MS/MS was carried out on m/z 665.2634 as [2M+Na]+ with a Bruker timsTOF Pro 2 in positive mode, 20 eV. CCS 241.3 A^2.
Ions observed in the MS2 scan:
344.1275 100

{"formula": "C17H20FNO4"}
